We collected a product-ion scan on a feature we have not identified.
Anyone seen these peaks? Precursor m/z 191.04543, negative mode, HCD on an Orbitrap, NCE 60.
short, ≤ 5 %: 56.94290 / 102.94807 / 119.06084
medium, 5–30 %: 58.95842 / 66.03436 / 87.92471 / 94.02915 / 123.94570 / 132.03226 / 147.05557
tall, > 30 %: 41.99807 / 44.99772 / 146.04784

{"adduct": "[M-H]-", "neutral_mass": "192.0535", "precursor_ion": "C9H7N2O3-", "fragments": "147.05557 C8H7N2O-; 146.04784 C8H6N2O-; 132.03226 C7H4N2O-; 44.99772 CHO2-; 41.99807 CNO-", "neutral_losses": "CO2 (carbon dioxide) to 147.05557", "diagnostic_ions": "41.99807 = cyanate", "formula": "C9H8N2O3", "rdbe": "7", "groups": "carboxylic acid; benzene ring; imidazole", "smiles": "O=C(O)Cc1ccc2[nH]c(=O)[nH]c2c1"}
